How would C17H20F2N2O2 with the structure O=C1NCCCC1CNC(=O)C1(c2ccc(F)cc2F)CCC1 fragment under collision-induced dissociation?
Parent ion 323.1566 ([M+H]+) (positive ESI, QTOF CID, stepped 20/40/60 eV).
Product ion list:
323.157 783
305.147 222
212.089 85
167.067 999
165.052 37
153.051 70
152.044 50
147.061 67
139.087 35
139.036 331
129.103 35
127.036 942
119.030 83
112.076 601
100.076 55
84.081 31
Collision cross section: 173.2
